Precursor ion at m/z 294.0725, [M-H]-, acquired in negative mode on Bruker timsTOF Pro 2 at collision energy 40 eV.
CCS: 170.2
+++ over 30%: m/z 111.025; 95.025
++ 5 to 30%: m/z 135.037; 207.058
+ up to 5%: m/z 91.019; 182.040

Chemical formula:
C13H14FN3O2S
Write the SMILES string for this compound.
CCc1nnc(NC(=O)C(C)Oc2ccc(F)cc2)s1
